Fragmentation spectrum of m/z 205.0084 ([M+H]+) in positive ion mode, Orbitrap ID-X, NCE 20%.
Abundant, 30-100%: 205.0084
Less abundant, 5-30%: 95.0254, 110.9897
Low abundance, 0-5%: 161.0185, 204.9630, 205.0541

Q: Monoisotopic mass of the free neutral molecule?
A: 204.0010
Q: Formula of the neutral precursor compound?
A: C7H9O3PS
Q: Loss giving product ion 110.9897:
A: C2H7O2P
Q: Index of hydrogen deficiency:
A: 4
Q: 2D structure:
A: CP(C)(=O)c1csc(C(=O)O)c1
